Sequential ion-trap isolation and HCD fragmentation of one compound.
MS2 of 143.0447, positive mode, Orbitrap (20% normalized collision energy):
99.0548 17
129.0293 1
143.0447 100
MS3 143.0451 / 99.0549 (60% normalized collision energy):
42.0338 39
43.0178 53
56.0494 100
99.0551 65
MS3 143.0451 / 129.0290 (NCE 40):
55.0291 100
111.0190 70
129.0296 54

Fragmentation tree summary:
C5H7N2O3+, minus CO2 gives C4H7N2O+
C5H7N2O3+, minus CH2 gives C4H5N2O3+
- How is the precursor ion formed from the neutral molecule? [M+H]+
- Neutral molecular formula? C5H6N2O3
- Predicted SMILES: Cn1c(C(=O)O)c[nH]c1=O
